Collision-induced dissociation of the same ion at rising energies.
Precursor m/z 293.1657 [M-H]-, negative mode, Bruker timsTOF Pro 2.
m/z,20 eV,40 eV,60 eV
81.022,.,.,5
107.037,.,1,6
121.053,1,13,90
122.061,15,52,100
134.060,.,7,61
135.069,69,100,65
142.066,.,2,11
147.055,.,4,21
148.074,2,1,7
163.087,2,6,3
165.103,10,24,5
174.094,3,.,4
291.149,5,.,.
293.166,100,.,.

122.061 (C7H8NO-) becomes the base peak at high energy, while 293.166 (C19H21N2O-) holds that role at low energy.
- Assign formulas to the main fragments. 165.103 C9H13N2O-; 147.055 C8H7N2O-; 142.066 C10H8N-; 135.069 C8H9NO-; 134.060 C8H8NO-; 122.061 C7H8NO-; 121.053 C7H7NO-
- What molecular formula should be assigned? C19H22N2O
- Structure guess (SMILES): C#CCC(NCc1ncc(C)c(OC)c1C)c1ccccc1
